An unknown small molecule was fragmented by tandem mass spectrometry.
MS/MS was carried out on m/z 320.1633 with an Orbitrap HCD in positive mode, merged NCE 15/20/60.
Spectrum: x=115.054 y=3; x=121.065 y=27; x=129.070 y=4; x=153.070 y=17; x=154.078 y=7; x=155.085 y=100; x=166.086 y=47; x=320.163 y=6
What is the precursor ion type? [M+H]+
Q: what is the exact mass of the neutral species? 319.1572
The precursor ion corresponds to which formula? C21H22NO2+
Peak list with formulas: 166.086 C9H12NO2+; 155.085 C12H11+; 154.078 C12H10+; 153.070 C12H9+; 129.070 C10H9+; 121.065 C8H9O+; 115.054 C9H7+
Fragment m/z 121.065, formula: C8H9O+
Product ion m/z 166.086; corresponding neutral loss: C12H10
Do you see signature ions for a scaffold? 121.065 = methoxybenzyl
Suggest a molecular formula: C21H21NO2
Calculate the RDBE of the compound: 12
What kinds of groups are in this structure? amide; methoxy; benzene ring
Structure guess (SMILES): COc1ccc(CC(=O)NC(C)c2ccc3ccccc3c2)cc1
